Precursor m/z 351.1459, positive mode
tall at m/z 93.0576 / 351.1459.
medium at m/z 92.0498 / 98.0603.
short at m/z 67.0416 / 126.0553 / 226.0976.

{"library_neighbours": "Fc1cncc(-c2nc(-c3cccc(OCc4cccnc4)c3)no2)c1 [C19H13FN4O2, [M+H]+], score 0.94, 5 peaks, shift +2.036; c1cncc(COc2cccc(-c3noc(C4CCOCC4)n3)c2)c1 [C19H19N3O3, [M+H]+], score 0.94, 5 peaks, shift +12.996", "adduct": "[M+H]+", "neutral_mass": "350.1379", "candidate_formulas": "C8H21ClF2N8O3 (-2.0 ppm), C19H18N4O3 (+2.1 ppm), C19H26O2S2 (+3.4 ppm), C14H18F4N4O2 (+5.8 ppm), C15H14N10O (+9.8 ppm); 74 CHNOPSFCl formulas within 10 ppm", "formula": "C19H18N4O3", "smiles": "O=C1CC(c2nc(-c3cccc(OCc4cccnc4)c3)no2)CCN1", "instrument": "Bruker timsTOF Pro 2", "collision_energy": "stepped 20/40/60 eV", "ccs": "176.6"}
